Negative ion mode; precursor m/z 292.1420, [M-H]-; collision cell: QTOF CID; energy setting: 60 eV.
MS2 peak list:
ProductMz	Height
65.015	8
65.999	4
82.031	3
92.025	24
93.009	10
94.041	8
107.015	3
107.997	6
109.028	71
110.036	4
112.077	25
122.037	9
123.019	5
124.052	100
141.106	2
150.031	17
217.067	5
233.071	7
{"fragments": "150.031 C6H4N3O2-; 124.052 C5H6N3O-; 112.077 C6H10NO-; 109.028 C6H5O2-; 92.025 C4H2N3-", "formula": "C13H19N5O3", "rdbe": "7", "groups": "lactam, methoxy, urea, piperazine, pyrimidine", "smiles": "COc1nccc(NC(=O)N2CCNC(=O)C2C(C)C)n1"}
